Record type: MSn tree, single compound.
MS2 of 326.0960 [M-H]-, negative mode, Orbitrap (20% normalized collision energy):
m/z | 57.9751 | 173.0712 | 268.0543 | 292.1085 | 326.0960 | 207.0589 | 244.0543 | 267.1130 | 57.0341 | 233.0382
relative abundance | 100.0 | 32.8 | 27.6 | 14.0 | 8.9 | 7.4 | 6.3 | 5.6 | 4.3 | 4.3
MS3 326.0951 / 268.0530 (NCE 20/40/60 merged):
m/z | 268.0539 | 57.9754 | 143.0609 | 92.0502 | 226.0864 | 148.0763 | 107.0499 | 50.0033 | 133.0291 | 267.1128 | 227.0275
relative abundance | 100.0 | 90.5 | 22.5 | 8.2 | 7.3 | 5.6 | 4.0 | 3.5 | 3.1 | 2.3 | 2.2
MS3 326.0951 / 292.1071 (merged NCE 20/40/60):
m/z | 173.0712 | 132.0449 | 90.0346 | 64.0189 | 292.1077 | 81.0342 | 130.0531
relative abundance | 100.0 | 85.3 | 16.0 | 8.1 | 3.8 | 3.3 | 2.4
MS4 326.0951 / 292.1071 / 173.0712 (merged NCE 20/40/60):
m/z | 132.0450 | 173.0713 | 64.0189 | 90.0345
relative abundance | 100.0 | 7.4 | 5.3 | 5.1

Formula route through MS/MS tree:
C17H16N3O2S-, minus H2S gives C17H14N3O2-, minus C7H5NO gives C10H9N2O-
What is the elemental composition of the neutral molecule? C17H17N3O2S. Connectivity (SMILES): CC1=C(C(=O)Nc2ccccc2)C(c2ccc(C)o2)NC(=S)N1.
